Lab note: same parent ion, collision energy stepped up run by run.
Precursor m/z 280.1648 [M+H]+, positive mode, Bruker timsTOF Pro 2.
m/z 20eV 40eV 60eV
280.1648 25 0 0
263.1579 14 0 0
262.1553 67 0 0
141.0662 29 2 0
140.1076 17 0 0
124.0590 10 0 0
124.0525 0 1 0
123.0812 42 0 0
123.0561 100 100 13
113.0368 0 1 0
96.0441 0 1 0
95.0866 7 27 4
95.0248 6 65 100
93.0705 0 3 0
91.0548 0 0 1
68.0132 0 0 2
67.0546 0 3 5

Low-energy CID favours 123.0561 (C6H7N2O+), whereas high-energy CID favours 95.0248 (C4H3N2O+).
Question: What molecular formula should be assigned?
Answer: C14H21N3O3
Question: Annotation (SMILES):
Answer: CCn1cc(C(=O)NC2CCCCCC2C(=O)O)cn1
